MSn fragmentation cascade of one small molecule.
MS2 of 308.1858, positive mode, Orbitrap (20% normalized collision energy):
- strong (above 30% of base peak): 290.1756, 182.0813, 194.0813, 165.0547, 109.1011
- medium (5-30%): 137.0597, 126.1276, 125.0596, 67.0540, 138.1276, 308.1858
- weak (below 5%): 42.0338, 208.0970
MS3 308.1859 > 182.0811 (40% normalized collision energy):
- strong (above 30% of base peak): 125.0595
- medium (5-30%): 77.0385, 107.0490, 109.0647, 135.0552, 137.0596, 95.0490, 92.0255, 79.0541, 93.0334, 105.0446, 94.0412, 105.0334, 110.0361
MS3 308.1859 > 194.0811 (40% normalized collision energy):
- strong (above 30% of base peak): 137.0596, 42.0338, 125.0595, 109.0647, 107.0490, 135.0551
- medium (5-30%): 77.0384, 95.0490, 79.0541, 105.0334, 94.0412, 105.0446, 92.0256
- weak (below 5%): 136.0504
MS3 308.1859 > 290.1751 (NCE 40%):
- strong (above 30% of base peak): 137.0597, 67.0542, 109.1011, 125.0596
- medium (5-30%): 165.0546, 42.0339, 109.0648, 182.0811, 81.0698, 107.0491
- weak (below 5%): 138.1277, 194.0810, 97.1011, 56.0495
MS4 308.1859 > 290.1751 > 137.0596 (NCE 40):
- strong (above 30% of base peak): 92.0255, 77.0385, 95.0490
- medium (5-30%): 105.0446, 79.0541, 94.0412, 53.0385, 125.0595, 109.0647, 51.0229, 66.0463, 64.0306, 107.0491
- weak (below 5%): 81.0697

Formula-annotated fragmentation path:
C17H26NO4+ -(C8H14O)-> C9H12NO3+
C17H26NO4+ -(C7H14O)-> C10H12NO3+
C17H26NO4+ -(H2O)-> C17H24NO3+ -(C9H15NO)-> C8H9O2+
ADDUCT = [M+H]+
FORMULA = C17H25NO4
SMILES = COc1cccc(OCC(=O)NCC(O)C2CCCCC2)c1
